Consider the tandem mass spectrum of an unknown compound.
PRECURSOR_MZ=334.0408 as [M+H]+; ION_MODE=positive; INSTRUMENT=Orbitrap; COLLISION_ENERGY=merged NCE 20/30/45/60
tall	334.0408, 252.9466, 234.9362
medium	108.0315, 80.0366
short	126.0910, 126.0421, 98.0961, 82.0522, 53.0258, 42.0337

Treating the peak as [M+H]+ leaves a neutral of 334.0408 - 1.0073 = 333.0335 Da.
The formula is C11H16IN3O (-0.9 ppm, RDBE 5).
Fragment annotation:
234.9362 C5H4IN2O+, loss of C6H13N
108.0315 C5H4N2O+, loss of C6H13IN
98.0961 C6H12N+, loss of C5H5IN2O
80.0366 C4H4N2+, loss of C7H13INO
42.0337 C2H4N+, loss of C9H13IN2O
Structural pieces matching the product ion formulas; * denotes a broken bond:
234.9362 *C(=O)c1nn(C)cc1I
108.0315 *C(=O)c1nn(C)cc1*
98.0961 *N1CCCC(C)C1
80.0366 *c1cn(C)nc1*
Assigned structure c1(C(=O)N2CCCC(C)C2)nn(C)cc1I; molecular formula C11H16IN3O.
Stereochemistry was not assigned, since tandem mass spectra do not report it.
